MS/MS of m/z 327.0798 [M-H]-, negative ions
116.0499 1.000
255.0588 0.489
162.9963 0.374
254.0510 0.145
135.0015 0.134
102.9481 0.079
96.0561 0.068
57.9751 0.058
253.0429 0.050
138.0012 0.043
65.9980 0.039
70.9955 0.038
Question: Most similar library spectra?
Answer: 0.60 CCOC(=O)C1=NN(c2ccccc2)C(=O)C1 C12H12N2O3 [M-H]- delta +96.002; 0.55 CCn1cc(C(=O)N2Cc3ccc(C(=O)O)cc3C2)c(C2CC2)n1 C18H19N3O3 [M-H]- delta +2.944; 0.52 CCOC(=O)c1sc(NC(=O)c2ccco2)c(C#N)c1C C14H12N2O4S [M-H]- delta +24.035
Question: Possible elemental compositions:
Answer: C12H16F4N2O2S (+0.7 ppm), C12H17ClN6OS (-0.7 ppm), C16H18ClFO4 (-2.1 ppm), C17H16N2O3S (-3.3 ppm), C11H15F3N2O6 (-3.5 ppm); 41 CHNOPSFCl formulas within 5 ppm
Question: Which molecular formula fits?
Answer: C17H16N2O3S
Question: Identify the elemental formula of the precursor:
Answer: C17H15N2O3S-
Question: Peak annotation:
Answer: 255.0588 C14H11N2OS-; 254.0510 C14H10N2OS-; 253.0429 C14H9N2OS-; 162.9963 C7H3N2OS-; 135.0015 C6H3N2S-
Question: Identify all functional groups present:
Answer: ester, benzene ring, thiophene, pyrimidine
Question: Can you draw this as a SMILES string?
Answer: CCOC(=O)c1sc2nc(Cc3ccccc3)[nH]c(=O)c2c1C
Question: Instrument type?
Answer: Orbitrap ID-X
Question: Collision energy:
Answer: NCE 60%
